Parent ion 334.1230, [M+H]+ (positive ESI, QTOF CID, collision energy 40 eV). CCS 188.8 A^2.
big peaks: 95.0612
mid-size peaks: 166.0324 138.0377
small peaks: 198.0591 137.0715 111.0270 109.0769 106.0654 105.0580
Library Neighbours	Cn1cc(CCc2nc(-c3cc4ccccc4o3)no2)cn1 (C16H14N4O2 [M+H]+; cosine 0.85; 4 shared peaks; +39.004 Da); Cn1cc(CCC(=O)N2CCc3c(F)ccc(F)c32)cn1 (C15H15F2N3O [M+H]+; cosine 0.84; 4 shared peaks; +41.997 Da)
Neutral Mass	333.1147
Formula	C16H19N3O3S
Fragments	166.0324 C8H8NOS+, 138.0377 C7H8NS+, 137.0715 C7H9N2O+, 95.0612 C5H7N2+
Smiles	COC(=O)c1c(C2CC2)csc1NC(=O)CCc1cnn(C)c1
